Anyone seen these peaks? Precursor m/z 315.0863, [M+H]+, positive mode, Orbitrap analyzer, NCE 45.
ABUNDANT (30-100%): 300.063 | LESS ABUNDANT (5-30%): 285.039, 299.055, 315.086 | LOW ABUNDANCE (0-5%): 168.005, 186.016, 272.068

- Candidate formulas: C17H14O6 (0.0 ppm), C13H11ClN8 (-1.6 ppm), C14H15FO7 (-3.7 ppm), C14H6N10 (+4.2 ppm); 36 CHNOPSFCl formulas within 5 ppm
- What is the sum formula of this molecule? C17H14O6
- Formula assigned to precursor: C17H15O6+
- Major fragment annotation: 300.063 C16H12O6+, 299.055 C16H11O6+, 285.039 C15H9O6+
- Which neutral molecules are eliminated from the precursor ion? CH3 (a methyl radical) to 300.063
- Class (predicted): Isoflavonoids
- Biosynthetic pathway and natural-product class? Shikimates and Phenylpropanoids / Isoflavonoids / Isoflavones
- Deduced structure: COc1ccc(-c2coc3cc(O)c(OC)c(O)c3c2=O)cc1
- Name: Irisolidone
- Biological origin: Pueraria montana, Iris tingitana, Wisteria brachybotrys, Iris pseudopumila, among others
